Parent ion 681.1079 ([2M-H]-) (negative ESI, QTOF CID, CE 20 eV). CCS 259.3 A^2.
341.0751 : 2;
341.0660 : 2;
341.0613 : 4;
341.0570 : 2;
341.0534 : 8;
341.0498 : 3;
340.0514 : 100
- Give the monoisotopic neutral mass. 341.0583
- Give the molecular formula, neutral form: C15H11N5O3S
